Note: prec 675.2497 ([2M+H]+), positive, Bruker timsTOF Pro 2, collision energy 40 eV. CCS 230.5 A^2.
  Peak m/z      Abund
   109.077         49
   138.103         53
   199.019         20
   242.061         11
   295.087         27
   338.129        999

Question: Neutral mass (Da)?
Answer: 337.1209
Question: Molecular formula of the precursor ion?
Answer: C28H39N10O6S2+
Question: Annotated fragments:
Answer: 138.103 C7H12N3+, 109.077 C6H9N2+
Question: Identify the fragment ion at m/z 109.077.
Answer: C6H9N2+
Question: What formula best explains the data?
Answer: C14H19N5O3S
Question: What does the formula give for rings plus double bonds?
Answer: 8
Question: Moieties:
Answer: amide; sulfonamide; pyridine; pyrazole
Question: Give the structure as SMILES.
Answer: Cc1ncc(S(N)(=O)=O)cc1C(=O)N(C)Cc1cnn(C)c1C
Question: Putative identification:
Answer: N-[(1,5-dimethyl-1H-pyrazol-4-yl)methyl]-N,2-dimethyl-5-sulfamoylpyridine-3-carboxamide
